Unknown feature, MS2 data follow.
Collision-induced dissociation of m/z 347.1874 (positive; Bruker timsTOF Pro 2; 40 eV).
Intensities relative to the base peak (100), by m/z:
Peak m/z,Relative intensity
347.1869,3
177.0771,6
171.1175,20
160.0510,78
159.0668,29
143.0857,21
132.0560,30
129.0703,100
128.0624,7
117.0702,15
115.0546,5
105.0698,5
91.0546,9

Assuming [M+H]+, subtracting the adduct gives 347.1874 - 1.0073 = 346.1801 Da for the neutral.
Entry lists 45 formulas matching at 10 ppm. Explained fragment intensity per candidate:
C18H23FN4O2 -1.1 ppm, 100%
C21H22N4O +2.2 ppm, 100%
C14H19FN10 +6.7 ppm, 76%
C18H26N4OS -7.5 ppm, 100%
Candidate C21H22N4O preferred (+2.2 ppm, RDBE 13); candidates such as C18H23FN4O2 achieve the same coverage only with more heteroatom kinds.
What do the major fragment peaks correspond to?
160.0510 C8H6N3O+, loss of C13H17N
159.0668 C8H7N4+, loss of C13H16O
143.0857 C11H11+, loss of C10H12N4O
132.0560 C7H6N3+, loss of C14H17NO
129.0703 C10H9+, loss of C11H14N4O
Putative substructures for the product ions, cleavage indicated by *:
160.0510 *C(=O)c1ccnc2c1ncn2C
132.0560 *c1ccnc2c1ncn2C
Pretty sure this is Cn1cnc2c(C(=O)NC3C4CCC3Cc3ccccc3C4)ccnc21 - formula checks out as C21H22N4O.
